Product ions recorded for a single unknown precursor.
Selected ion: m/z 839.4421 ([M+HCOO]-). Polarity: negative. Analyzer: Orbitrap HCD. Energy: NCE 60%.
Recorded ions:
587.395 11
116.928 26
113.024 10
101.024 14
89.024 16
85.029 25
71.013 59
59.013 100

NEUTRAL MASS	794.4453
PRECURSOR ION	C43H67O16-
FRAGMENTS	101.024 C4H5O3-; 89.024 C3H5O3-; 85.029 C4H5O2-; 71.013 C3H3O2-; 59.013 C2H3O2-
DIAGNOSTIC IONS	113.024 = hexuronic-acid or hexose ring fragment, 59.013 = acetate or sugar cross-ring ion
FORMULA	C42H66O14
RDBE	10
CLASS	Terpene glycosides
NP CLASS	Terpenoids > Triterpenoids
GROUPS	carboxylic acid, ester, alcohol, glycoside
SMILES	CC1CCC2(C(=O)OC3OC(CO)C(O)C(O)C3O)CCC3(C(=O)O)C(=CCC4C5(C)CCC(OC6OC(C)C(O)C(O)C6O)C(C)(C)C5CCC43C)C2C1C
NAME	Quinovic acid 3-O-(6-deoxy-beta-D-glucopyranoside) 28-O-beta-D-glucopyranosyl ester
REPORTED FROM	Uncaria tomentosa, Tetraena coccinea, Sinoadina racemosa and others
